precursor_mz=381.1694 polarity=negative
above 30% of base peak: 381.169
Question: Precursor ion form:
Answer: [M+Cl]-
Question: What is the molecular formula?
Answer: C18H26N4O3
Question: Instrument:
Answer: Orbitrap ID-X
Question: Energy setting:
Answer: NCE 15/20/60 merged
